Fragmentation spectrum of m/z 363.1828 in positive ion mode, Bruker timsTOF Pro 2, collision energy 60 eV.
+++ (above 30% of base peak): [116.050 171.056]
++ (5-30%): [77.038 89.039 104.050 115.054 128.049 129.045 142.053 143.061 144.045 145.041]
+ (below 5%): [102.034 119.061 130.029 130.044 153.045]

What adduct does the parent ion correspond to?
[M+H]+
Neutral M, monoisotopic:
362.1743
Precursor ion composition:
C21H23N4O2+
Annotate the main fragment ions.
171.056 C10H7N2O+, 116.050 C8H6N+, 77.038 C6H5+
Calculated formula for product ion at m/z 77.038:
C6H5+
Fragment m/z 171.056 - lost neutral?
C11H16N2O
Which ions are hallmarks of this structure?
77.038 = phenyl
Composition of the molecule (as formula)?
C21H22N4O2
Anyone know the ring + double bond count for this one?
13
functional_groups:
amide; methoxy; aniline nitrogen; benzene ring; piperazine; pyrazole
Chemical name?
1-(2-methoxyphenyl)-4-(1-phenyl-1H-pyrazole-4-carbonyl)piperazine
Assigned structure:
COc1ccccc1N1CCN(C(=O)c2cnn(-c3ccccc3)c2)CC1
